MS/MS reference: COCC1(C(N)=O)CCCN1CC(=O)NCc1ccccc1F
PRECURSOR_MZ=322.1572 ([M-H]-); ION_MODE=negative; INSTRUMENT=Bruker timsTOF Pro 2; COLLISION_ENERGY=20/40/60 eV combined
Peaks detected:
dominant (> 30 %): [131.038 181.077]
intermediate (5–30 %): [95.030 95.033 106.042 107.050 108.044 179.061 322.153]
Collision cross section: 178.1
